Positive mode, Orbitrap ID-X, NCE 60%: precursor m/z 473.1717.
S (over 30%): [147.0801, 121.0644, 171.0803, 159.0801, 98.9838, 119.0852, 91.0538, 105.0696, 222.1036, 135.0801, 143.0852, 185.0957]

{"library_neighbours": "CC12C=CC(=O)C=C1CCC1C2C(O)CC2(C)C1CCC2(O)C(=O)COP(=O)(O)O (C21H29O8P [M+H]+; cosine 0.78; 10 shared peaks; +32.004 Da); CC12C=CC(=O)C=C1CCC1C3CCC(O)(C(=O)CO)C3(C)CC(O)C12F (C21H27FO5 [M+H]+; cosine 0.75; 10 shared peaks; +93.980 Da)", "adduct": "[M+H]+", "candidate_formulas": "C15H28N4O13 (-1.8 ppm), C23H28F4N2S2 (+3.0 ppm), C22H30FO8P (-3.8 ppm), C20H27ClF2N6OS (+4.4 ppm), C16H29F5N2O6S (-4.7 ppm); 160 CHNOPSFCl formulas within 5 ppm", "formula": "C22H30FO8P", "precursor_ion": "C22H31FO8P+", "smiles": "CC1CC2C3CCC4=CC(=O)C=CC4(C)C3(F)C(O)CC2(C)C1(O)C(=O)COP(=O)(O)O"}
